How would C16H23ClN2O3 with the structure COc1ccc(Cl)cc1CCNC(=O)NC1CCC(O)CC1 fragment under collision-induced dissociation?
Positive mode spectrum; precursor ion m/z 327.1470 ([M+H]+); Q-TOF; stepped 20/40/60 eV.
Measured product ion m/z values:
77.039:0.11 (C6H5+)
81.070:0.06 (C6H9+)
91.055:0.05 (C7H7+)
103.055:0.31 (C8H7+)
134.073:0.12
154.019:0.27 (C8H7ClO+)
169.042:1.00 (C9H10ClO+)
186.069:0.46 (C9H13ClNO+)
327.147:0.06 (C16H24ClN2O3+)
Collision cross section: 179.5
